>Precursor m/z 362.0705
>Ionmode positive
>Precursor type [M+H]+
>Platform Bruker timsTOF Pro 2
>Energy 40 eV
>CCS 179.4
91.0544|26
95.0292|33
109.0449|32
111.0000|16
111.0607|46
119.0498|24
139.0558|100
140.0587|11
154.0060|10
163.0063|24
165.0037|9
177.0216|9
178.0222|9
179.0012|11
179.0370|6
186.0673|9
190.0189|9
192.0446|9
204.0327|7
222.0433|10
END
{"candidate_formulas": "C17H13ClFN3O3 (+0.8 ppm), C15H9F2N5O4 (+2.7 ppm), C17H12FNO7 (+9.5 ppm); 123 CHNOPSFCl formulas within 10 ppm", "formula": "C17H13ClFN3O3", "fragments": "179.0012 C8H4ClN2O+, 163.0063 C8H4ClN2+, 139.0558 C8H8FO+, 111.0607 C7H8F+, 111.0000 C6H4Cl+, 109.0449 C7H6F+, 95.0292 C6H4F+, 91.0544 C7H7+", "diagnostic_ions": "109.0449 = fluorobenzyl", "smiles": "CC(Oc1ccc(F)cc1)C(=O)Nc1nonc1-c1ccc(Cl)cc1"}
